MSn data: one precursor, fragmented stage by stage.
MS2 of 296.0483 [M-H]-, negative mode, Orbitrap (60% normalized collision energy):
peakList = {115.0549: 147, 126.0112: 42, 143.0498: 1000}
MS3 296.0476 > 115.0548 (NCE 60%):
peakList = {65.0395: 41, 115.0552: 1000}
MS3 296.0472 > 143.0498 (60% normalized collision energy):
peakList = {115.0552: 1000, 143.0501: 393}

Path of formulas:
C17H11ClNO2- -(C8H4ClNO2)-> C9H7-
C17H11ClNO2- -(C7H4ClNO)-> C10H7O-
What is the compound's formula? C17H12ClNO2
Is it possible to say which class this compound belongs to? Naphthalenecarboxylic acids and derivatives
Putative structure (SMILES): C(=O)(Nc1ccc(Cl)cc1)c1cc2ccccc2cc1O
